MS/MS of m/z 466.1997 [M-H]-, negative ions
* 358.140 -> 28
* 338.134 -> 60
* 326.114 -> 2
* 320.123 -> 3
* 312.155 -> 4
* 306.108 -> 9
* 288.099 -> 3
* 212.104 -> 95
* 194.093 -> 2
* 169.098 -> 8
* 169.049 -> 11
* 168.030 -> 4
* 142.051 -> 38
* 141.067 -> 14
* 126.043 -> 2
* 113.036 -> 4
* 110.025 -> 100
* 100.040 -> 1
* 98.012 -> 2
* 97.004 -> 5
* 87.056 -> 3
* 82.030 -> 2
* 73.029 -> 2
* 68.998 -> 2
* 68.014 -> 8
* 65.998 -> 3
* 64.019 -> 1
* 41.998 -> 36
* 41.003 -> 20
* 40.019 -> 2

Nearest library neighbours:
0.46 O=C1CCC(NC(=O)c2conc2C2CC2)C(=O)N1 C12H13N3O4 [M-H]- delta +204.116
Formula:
C22H30FN3O7
Looking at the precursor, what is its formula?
C22H29FN3O7-
Annotate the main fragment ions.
338.134 C15H20N3O6-, 212.104 C9H14N3O3-, 110.025 C5H4NO2-
Superclass/class:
Organic acids and derivatives > Peptidomimetics > Hybrid peptides
Give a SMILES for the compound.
COC(=O)CC(NC(=O)C(C)NC(=O)C(NC(=O)OCc1ccccc1)C(C)C)C(=O)CF
MS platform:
Orbitrap ID-X, MSn scans merged into one pseudo-MS2
Which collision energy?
stepped or merged NCE 20/30/40/60
